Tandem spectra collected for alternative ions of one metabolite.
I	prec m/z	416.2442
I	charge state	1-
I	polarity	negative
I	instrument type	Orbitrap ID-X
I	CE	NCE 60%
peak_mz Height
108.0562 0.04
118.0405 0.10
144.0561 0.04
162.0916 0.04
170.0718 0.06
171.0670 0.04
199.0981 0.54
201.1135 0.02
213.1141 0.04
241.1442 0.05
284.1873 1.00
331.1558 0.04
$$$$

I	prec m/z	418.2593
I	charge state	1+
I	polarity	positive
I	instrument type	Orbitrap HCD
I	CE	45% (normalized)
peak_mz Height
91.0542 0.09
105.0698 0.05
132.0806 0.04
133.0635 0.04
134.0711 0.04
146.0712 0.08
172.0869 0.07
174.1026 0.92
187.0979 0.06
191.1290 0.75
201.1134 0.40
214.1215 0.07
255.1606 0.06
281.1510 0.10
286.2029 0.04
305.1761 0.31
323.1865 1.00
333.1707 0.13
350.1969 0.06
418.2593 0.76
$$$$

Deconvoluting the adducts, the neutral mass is 417.2515 from 416.2442 as [M-H]-, 417.2520 from 418.2593 as [M+H]+.
formula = C25H31N5O
fragments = from the [M+H]+ precursor, 323.1865 C19H23N4O+, 305.1761 C19H21N4+, 201.1134 C11H13N4+, 191.1290 C10H15N4+, 174.1026 C10H12N3+
class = Organoheterocyclic compounds / Piperidines
smiles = O=C(CCc1ccccc1)N1CCCC2(C1)Nc1cccnc1N=C2NC1CCCC1
